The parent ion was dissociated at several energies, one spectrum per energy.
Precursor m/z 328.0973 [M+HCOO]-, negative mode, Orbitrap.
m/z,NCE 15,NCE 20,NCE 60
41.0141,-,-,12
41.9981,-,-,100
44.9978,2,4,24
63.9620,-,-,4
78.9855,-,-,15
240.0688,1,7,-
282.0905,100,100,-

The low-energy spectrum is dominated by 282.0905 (C12H16N3O3S-), the high-energy spectrum by 41.9981 (CNO-).
fragments: 282.0905 C12H16N3O3S-, 78.9855 CH3O2S-, 41.9981 CNO-, 41.0141 CHN2-
formula: C12H17N3O3S
class: Monoterpenoids
name: N-carbamimidoyl-3-methylsulfonyl-4-propan-2-ylbenzamide
smiles: CC(C)c1ccc(C(=O)N=C(N)N)cc1S(C)(=O)=O
